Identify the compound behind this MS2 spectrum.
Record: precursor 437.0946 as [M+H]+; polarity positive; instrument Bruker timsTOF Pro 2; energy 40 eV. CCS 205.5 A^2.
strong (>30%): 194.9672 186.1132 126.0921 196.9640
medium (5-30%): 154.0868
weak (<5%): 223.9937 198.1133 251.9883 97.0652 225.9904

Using [M+H]+, the arithmetic 437.0946 - 1.0073 gives 436.0873 Da for M.
Within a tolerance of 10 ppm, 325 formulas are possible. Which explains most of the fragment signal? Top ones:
C14H16F3N6O5P +0.3 ppm, 100%
C18H20N4O5S2 -0.4 ppm, 100%
C20H21ClN2O5S +3.1 ppm, 100%
Although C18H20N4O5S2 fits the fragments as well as C20H21ClN2O5S does, the formula is C20H21ClN2O5S (+3.1 ppm, RDBE 11).
Fragment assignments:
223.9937 C10H7ClNOS+, loss of C10H15NO4
198.1133 C10H16NO3+, loss of C10H6ClNO2S
194.9672 C9H4ClOS+, loss of C11H18N2O4
186.1132 C9H16NO3+, loss of C11H6ClNO2S
154.0868 C8H12NO2+, loss of C12H10ClNO3S
126.0921 C7H12NO+, loss of C13H10ClNO4S
Identified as COC(=O)C12CCOCC1CN(C(=O)CNC(=O)c1sc3ccccc3c1Cl)C2 (molecular formula C20H21ClN2O5S).
Spatial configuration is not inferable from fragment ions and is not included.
